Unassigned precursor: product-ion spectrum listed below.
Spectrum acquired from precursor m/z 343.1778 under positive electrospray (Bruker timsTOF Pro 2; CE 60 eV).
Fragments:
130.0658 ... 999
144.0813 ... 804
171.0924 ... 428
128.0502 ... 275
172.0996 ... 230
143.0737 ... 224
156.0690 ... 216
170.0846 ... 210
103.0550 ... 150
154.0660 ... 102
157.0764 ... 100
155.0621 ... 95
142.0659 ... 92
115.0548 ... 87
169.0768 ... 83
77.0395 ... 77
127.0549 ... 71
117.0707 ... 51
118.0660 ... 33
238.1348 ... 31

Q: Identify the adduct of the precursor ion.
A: [M+H]+
Q: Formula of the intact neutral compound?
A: C18H22N4O3
Q: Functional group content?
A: amide, methoxy, aniline nitrogen, benzene ring, pyridine, pyrrolidine
Q: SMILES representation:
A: COC1CC(C(N)=O)N(C(=O)c2cc(N(C)C)nc3ccccc23)C1
